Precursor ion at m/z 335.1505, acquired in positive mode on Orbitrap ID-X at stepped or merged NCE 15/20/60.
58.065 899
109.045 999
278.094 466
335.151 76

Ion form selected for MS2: [M+H]+. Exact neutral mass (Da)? 334.1441. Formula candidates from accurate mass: C11H20ClFN8O (-0.1 ppm), C15H23FO7 (+1.3 ppm), C16H19FN4O3 (-2.7 ppm), C14H18F4N4O (+4.6 ppm); 29 CHNOPSFCl formulas within 5 ppm. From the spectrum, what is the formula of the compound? C16H19FN4O3. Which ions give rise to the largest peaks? 278.094 C13H13FN3O3+, 109.045 C7H6F+, 58.065 C3H8N+. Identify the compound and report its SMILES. Cn1c(C(C)(C)N)nc(C(=O)NCc2ccc(F)cc2)c(O)c1=O.
